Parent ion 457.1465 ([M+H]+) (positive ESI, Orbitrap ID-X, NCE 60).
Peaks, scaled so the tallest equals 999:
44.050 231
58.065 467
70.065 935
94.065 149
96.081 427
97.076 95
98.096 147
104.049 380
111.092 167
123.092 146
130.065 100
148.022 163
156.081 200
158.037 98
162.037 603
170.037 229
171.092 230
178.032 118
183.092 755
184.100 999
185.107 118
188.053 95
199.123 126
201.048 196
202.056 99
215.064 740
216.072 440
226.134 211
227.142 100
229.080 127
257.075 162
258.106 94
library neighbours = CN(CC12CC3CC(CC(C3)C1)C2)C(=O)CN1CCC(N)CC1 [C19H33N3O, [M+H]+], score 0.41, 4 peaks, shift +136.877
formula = C23H25ClN4O2S
smiles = COc1ccc(NC(=O)CSC2=NC3(CCN(C)CC3)N=C2c2ccccc2)cc1Cl
